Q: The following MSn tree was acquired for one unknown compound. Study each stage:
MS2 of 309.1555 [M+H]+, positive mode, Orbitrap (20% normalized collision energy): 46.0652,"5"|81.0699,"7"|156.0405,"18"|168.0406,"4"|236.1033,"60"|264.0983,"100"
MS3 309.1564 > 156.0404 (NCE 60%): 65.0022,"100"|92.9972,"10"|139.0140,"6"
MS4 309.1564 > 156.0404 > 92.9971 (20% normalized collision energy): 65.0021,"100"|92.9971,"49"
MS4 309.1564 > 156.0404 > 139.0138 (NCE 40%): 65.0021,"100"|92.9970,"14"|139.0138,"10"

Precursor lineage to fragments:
C14H21N4O4+ -(C9H15NO)-> C5H6N3O3+ -(H3N)-> C5H3N2O3+
1. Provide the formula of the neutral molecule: C14H20N4O4
2. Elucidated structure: CN(C)C(=O)C1(CNC(=O)c2cc(C(=O)O)[nH]n2)CCCC1
